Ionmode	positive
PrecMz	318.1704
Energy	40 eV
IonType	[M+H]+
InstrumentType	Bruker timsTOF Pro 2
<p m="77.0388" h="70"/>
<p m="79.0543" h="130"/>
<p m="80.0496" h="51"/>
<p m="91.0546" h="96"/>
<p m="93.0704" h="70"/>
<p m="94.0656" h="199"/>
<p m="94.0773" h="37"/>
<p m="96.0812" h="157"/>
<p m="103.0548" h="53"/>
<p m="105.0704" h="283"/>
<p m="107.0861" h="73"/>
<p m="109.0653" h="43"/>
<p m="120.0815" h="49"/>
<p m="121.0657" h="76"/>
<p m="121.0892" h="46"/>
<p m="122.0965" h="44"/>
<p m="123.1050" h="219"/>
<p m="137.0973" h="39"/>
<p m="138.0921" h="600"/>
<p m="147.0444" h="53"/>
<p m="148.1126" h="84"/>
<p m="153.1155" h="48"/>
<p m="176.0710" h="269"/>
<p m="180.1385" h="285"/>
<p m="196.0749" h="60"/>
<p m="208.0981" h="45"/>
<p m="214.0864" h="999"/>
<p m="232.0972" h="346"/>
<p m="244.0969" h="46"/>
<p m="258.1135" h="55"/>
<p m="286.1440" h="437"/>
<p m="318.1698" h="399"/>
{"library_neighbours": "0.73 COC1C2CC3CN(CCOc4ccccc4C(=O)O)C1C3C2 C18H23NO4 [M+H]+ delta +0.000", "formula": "C18H23NO4", "precursor_ion": "C18H24NO4+", "smiles": "COC1C2CC3CN(CCOc4cccc(C(=O)O)c4)C1C3C2"}
